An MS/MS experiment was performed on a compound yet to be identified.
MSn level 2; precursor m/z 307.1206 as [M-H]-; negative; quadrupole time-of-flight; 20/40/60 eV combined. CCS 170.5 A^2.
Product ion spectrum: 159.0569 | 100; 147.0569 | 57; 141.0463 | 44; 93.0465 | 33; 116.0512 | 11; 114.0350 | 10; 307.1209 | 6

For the [M-H]- case the neutral comes to 307.1206 + 1.0073 = 308.1279 Da.
With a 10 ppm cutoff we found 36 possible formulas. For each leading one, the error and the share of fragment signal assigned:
C17H16N4O2 +1.8 ppm, 100%
C14H17FN4O3 -1.9 ppm, 100%
C15H21N2O3P -3.6 ppm, 100%
Tie-break: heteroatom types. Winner C17H16N4O2 (+1.8 ppm, RDBE 12); runner-up C14H17FN4O3 needs more element kinds.
Fragment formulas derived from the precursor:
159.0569 C9H7N2O-, loss of C8H8N2O
147.0569 C8H7N2O-, loss of C9H8N2O
141.0463 C9H5N2-, loss of C8H10N2O2
116.0512 C8H6N-, loss of C9H9N3O2
114.0350 C8H4N-, loss of C9H11N3O2
93.0465 C5H5N2-, loss of C12H10N2O2
Pieces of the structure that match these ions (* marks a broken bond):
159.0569 *NC(=O)c1cccc2cc[nH]c12
147.0569 *CCC(=O)Nc1ccncc1
116.0512 *c1cccc2cc[nH]c12
114.0350 *c1cccc2cc[nH]c12
Thus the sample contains 3-[(1H-indol-7-yl)formamido]-N-(pyridin-4-yl)propanamide (C17H16N4O2), drawn as O=C(CCNC(=O)c1cccc2cc[nH]c12)Nc1ccncc1.
